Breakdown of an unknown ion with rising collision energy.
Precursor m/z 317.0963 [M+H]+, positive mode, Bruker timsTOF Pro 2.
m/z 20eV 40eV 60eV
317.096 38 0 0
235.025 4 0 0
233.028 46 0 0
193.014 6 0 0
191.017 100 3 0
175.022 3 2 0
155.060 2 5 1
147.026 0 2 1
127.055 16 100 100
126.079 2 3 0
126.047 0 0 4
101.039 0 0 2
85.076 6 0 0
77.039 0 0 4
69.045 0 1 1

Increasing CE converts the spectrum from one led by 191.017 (C10H7O2S+) to one led by 127.055 (C10H7+).
formula	C16H16N2O3S
smiles	CC(C)c1noc(CS(=O)(=O)c2ccc3ccccc3c2)n1
name	5-[(naphthalene-2-sulfonyl)methyl]-3-(propan-2-yl)-1,2,4-oxadiazole
